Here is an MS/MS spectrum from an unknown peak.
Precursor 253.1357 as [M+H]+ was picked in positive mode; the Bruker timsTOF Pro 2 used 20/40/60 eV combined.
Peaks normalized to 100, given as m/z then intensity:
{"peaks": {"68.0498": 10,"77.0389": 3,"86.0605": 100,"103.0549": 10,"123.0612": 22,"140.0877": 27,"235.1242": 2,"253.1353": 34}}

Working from [M+H]+: M = 253.1357 - 1.0073 = 252.1284 Da.
Searched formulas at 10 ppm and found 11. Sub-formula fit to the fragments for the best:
C10H18F2N2O3 -0.5 ppm, 64%
C13H17FN2O2 +4.0 ppm, 100%
C13H20N2OS -4.8 ppm, 71%
C16H16N2O +8.6 ppm, 72%
Peak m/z 140.0877 is consistent with C8H11FN+, a subformula of C13H17FN2O2 but not of C16H16N2O.
Fragment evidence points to C13H17FN2O2; deviation +4.0 ppm, 6 rings plus double bonds.
Explained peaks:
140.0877 C8H11FN+, loss of C5H7NO2
123.0612 C8H8F+, loss of C5H10N2O2
86.0605 C4H8NO+, loss of C9H10FNO
68.0498 C4H6N+, loss of C9H12FNO2
The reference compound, O=C(NCCc1ccccc1F)C1CC(O)CN1, has the formula C13H17FN2O2.
